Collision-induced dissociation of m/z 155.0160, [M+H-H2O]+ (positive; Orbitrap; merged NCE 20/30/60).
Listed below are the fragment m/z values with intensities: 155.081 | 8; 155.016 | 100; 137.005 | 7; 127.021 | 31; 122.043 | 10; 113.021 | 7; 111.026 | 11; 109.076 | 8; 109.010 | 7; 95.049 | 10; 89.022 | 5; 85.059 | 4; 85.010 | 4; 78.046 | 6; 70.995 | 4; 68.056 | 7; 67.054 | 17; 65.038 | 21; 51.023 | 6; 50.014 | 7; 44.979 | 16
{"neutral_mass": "172.0194", "precursor_ion": "C7H7O2S+", "fragments": "137.005 C7H5OS+, 127.021 C6H7OS+, 111.026 C6H7S+, 109.010 C6H5S+, 85.010 C4H5S+", "neutral_losses": "H2O (water) to 137.005, CO (carbon monoxide) to 127.021, CO2 (carbon dioxide) to 111.026, CH2O2 (formic acid (or H2O + CO)) to 109.010", "formula": "C7H8O3S", "rdbe": "4", "class": "Thiophene carboxylic acids and derivatives", "groups": "carboxylic acid, methoxy, thiophene", "smiles": "COCc1ccc(C(=O)O)s1"}
